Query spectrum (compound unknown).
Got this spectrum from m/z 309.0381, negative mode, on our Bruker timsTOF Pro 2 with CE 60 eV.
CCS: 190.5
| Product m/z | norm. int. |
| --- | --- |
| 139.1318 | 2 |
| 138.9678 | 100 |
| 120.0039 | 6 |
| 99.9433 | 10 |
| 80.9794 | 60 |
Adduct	[M-H]-
Formula	C13H14N2O3S2
Smiles	O=C(O)CN1CCN(C(=O)c2cc3sccc3s2)CC1
